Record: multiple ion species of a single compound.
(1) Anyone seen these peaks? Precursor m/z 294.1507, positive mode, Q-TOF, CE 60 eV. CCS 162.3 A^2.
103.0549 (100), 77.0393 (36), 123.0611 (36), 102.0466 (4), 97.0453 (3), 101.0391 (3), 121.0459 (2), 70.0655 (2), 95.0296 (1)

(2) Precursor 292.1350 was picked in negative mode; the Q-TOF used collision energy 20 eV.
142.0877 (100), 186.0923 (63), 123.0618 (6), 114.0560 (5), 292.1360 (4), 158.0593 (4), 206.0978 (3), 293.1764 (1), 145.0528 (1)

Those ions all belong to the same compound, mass 293.1434 from 294.1507 as [M+H]+, 293.1423 from 292.1350 as [M-H]-.
What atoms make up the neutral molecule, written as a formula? C16H20FNO3. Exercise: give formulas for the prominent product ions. from the [M+H]+ precursor, 123.0611 C8H8F+, 102.0466 C8H6+, 97.0453 C6H6F+. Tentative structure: CC(CN(C(=O)C(C)c1ccccc1F)C1CC1)C(=O)O.
